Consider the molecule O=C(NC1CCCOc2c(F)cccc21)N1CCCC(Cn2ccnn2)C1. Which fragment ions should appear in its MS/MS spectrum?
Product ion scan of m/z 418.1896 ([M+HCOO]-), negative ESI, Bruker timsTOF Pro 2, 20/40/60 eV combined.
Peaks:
strong (>30%): 372.184 [C19H23FN5O2-]
medium (5-30%): 111.025 [C6H4FO-]
weak (<5%): 137.109 [C8H13N2-] 163.056 [C10H8FO-] 206.061
CCS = 210.0
